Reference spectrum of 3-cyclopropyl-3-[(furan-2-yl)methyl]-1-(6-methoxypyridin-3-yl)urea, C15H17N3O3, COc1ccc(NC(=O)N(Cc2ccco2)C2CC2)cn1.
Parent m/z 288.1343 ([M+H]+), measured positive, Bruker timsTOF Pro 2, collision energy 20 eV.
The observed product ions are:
81.0335/0.11 [C5H5O+]
138.0917/0.06 [C8H12NO+]
151.0509/1.00 [C7H7N2O2+]
288.1345/0.21 [C15H18N3O3+]
CCS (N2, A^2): 168.7
